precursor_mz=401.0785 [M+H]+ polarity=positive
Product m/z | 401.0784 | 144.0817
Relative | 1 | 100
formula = C17H15F3N2O4S
groups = phenol, sulfonamide, benzene ring, indole, trifluoromethyl
smiles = O=S(=O)(NCCc1cccc2[nH]ccc12)c1c(O)cccc1OC(F)(F)F
instrument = Bruker timsTOF Pro 2
collision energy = 20 eV
ccs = 185.2
